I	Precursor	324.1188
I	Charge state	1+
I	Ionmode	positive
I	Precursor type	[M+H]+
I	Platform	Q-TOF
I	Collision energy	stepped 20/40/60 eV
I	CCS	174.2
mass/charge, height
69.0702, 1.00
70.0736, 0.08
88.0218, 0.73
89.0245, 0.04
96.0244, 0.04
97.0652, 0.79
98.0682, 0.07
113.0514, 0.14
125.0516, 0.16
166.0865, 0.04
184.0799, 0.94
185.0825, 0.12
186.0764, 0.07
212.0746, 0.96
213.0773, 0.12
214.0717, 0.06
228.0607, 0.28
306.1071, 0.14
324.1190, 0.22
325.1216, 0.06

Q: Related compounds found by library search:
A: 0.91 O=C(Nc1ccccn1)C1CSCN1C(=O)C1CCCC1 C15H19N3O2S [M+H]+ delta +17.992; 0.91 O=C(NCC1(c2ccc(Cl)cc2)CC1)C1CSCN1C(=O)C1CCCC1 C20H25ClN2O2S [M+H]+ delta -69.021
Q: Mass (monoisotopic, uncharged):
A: 323.1104
Q: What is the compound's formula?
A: C15H18FN3O2S
Q: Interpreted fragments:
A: 212.0746 C10H14NO2S+, 97.0652 C6H9O+, 69.0702 C5H9+
Q: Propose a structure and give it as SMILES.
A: O=C(Nc1ccc(F)cn1)C1CSCN1C(=O)C1CCCC1
